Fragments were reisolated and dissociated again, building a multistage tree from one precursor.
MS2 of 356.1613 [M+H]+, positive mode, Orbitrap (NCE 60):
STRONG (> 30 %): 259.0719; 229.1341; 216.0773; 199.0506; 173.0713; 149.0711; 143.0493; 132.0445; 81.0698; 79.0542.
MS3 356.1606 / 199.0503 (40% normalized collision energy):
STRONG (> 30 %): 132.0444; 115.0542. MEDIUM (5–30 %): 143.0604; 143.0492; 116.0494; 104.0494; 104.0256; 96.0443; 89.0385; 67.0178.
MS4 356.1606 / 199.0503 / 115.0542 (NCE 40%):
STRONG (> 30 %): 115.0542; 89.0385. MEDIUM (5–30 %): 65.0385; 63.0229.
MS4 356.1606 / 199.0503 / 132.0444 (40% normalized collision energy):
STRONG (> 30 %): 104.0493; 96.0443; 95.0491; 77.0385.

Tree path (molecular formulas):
C19H22N3O4+, minus C8H15NO2 gives C11H7N2O2+
formula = C19H21N3O4
smiles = N1(C(=O)c2ccc(-n3[nH]c(CC(=O)OC)cc3=O)cc2)C2CCC1CC2
